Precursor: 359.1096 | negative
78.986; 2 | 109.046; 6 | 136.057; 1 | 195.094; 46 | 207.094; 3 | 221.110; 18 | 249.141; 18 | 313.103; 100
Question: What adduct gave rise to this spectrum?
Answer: [M+HCOO]-
Question: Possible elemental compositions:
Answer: C11H20F2N2O4S (+0.7 ppm), C13H24ClFO3S (-1.5 ppm), C16H23ClO2S (+2.1 ppm), C14H19FN2O3S (+4.3 ppm); 53 CHNOPSFCl formulas within 10 ppm
Question: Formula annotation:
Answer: C14H19FN2O3S
Question: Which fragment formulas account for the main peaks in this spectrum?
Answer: 313.103 C14H18FN2O3S-; 221.110 C12H14FN2O-; 195.094 C10H12FN2O-
Question: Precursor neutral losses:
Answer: CH2O2 (formic acid from the adduct) to 313.103
Question: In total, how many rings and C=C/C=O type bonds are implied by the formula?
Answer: 6
Question: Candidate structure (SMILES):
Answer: c1(C)ccc(CNC(=O)CN2CCS(=O)(=O)CC2)cc1F
Question: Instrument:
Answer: Bruker timsTOF Pro 2
Question: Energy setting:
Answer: 20/40/60 eV combined
Question: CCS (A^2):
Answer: 181.0
